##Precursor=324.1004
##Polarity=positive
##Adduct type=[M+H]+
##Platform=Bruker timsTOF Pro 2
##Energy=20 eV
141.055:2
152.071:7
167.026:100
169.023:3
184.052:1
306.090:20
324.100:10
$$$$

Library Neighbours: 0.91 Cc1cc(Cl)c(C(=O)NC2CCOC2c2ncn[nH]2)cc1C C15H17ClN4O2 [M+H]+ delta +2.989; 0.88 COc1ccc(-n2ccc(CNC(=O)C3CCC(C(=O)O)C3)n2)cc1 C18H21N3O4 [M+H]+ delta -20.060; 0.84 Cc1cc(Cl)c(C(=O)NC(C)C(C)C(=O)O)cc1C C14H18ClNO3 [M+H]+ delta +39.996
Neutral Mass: 323.0924
Candidate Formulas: C17H13F4NO (-0.6 ppm), C16H18ClNO4 (+2.1 ppm), C9H12F3N7O3 (-7.0 ppm); 62 CHNOPSFCl formulas within 10 ppm
Formula: C16H18ClNO4
Fragments: 306.090 C16H17ClNO3+; 167.026 C9H8ClO+; 152.071 C8H10NO2+
Smiles: O=C(O)C1CCC(C(=O)NCc2cc(Cl)cc3c2OCC3)C1
